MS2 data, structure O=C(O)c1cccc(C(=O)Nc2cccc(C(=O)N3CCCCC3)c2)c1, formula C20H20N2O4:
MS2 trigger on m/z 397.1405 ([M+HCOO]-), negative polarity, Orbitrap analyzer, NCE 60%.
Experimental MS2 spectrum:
305.1296: 100 = C19H17N2O2-; 307.1454: 69 = C19H19N2O2-; 41.9985: 68 = CNO-; 92.0508: 55 = C6H6N-; 196.0770: 31 = C13H10NO-; 120.0458: 30 = C7H6NO-; 199.0879: 25 = C12H11N2O-; 229.0984: 24 = C13H13N2O2-; 251.0830: 23 = C15H11N2O2-; 201.1036: 22 = C12H13N2O-; 224.0720: 21 = C14H10NO2-; 227.0830: 18; 118.0301: 17 = C7H4NO-; 194.0614: 17 = C13H8NO-; 279.1504: 16 = C18H19N2O-; 159.0566: 13 = C9H7N2O-; 110.0615: 11 = C6H8NO-; 195.0692: 10 = C13H9NO-; 122.0249: 7; 102.0352: 5 = C7H4N-
